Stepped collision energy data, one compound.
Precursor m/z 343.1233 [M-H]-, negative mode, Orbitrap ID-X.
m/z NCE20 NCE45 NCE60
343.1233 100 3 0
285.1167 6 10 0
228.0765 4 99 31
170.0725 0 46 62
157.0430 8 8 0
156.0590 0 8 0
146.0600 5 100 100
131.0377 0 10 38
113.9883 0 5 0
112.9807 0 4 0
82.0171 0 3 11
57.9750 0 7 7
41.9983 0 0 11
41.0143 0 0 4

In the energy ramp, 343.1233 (C17H19N4O2S-) starts as the base peak and 146.0600 (C9H8NO-) ends as it.
formula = C17H20N4O2S
smiles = CC(C)Cc1nnc(NC(=O)COc2cccc3c2ccn3C)s1
name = N-(5-isobutyl-1,3,4-thiadiazol-2-yl)-2-[(1-methyl-1H-indol-4-yl)oxy]acetamide
